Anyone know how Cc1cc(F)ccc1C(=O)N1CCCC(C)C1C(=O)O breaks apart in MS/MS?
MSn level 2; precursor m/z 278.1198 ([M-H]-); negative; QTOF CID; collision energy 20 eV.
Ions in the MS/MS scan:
**abundant [>30%]** 218.099 [C13H13FNO-]	232.114 [C14H15FNO-]	234.130 [C14H17FNO-]	278.120 [C15H17FNO3-]
**less abundant [5-30%]** 109.046 [C7H6F-]	124.077 [C7H10NO-]
**low abundance [<5%]** 216.084 [C13H11FNO-]
CCS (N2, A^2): 163.6
